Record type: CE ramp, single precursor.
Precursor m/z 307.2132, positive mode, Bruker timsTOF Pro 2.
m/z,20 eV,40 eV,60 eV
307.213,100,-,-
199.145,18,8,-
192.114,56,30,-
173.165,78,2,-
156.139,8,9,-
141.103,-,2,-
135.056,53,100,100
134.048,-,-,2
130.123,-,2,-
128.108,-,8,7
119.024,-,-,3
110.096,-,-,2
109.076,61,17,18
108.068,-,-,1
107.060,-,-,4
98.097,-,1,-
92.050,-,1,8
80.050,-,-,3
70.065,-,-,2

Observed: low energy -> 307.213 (C16H27N4O2+) base peak; high energy -> 135.056 (C7H7N2O+) base peak.
Which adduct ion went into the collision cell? [M+H]+
Which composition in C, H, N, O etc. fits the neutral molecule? C16H26N4O2
Any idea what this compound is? 3-[3-(2,6-dimethylmorpholin-4-yl)propyl]-1-(3-methylpyridin-4-yl)urea
Top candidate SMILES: CC1CN(CCCNC(=O)Nc2ccncc2C)CC(C)O1
